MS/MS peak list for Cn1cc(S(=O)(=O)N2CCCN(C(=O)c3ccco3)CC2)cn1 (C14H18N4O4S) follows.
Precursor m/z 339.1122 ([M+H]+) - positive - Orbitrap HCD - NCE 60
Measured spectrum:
42.0336:2[C2H4N+] 95.0123:100[C5H3O2+] 97.0392:3 109.0392:6 145.0062:12[C4H5N2O2S+]
